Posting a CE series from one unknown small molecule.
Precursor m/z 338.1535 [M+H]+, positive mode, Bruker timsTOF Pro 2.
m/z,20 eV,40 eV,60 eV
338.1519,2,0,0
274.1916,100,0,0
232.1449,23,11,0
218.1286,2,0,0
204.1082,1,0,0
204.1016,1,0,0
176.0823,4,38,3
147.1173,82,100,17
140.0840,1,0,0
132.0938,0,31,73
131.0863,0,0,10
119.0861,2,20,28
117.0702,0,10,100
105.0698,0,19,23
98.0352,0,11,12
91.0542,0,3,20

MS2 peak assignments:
147.1173 C11H15+, 132.0938 C10H12+, 131.0863 C10H11+, 119.0861 C9H11+, 117.0702 C9H9+, 98.0352 C3H4N3O+, 91.0542 C7H7+
Suggest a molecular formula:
C16H23N3O3S
Identify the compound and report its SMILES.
CCCn1c(O)nnc1S(=O)(=O)Cc1ccc(C(C)(C)C)cc1
